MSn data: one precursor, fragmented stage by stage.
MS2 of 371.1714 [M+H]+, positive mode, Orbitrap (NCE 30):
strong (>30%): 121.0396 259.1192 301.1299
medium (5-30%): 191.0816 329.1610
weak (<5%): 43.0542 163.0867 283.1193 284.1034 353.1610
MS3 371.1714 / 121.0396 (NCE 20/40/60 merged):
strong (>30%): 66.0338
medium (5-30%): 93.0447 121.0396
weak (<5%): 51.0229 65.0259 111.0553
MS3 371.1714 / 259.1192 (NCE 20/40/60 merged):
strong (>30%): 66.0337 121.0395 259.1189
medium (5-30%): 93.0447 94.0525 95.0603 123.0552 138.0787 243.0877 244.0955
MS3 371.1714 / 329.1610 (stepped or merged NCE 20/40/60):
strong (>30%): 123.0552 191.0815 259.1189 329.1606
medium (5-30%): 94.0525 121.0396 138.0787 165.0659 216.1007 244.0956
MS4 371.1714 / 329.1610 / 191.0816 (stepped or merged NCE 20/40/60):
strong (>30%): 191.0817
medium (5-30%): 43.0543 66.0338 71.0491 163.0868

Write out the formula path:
C19H23N4O4+, minus C13H18N2O3 gives C6H5N2O+
C19H23N4O4+, minus C6H8O2 gives C13H15N4O2+
C19H23N4O4+, minus C2H2O gives C17H21N4O3+, minus C7H10N2O gives C10H11N2O2+
{"formula": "C19H22N4O4", "smiles": "c1(OC)ccc(NC(C)=O)cc1NC(=O)c1ccnc(NC(=O)C(C)C)c1"}
